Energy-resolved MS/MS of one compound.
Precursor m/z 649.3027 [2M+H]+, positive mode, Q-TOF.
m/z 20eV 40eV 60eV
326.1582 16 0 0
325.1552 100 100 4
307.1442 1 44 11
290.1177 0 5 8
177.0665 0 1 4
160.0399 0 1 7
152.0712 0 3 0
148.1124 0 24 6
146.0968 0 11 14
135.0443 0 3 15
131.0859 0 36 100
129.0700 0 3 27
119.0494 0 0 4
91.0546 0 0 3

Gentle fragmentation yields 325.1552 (C19H21N2O3+) as the main ion, while stronger fragmentation makes 131.0859 (C10H11+) the main ion.
Q: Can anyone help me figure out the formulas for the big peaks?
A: 325.1552 C19H21N2O3+, 307.1442 C19H19N2O2+, 148.1124 C10H14N+, 146.0968 C10H12N+, 135.0443 C8H7O2+, 131.0859 C10H11+, 129.0700 C10H9+
Q: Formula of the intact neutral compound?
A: C19H20N2O3
Q: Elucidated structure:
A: O=C(NCc1cccc(C(=O)O)c1)NCC1CCc2ccccc21
Q: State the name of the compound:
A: 3-[({[(2,3-dihydro-1H-inden-1-yl)methyl]carbamoyl}amino)methyl]benzoic acid
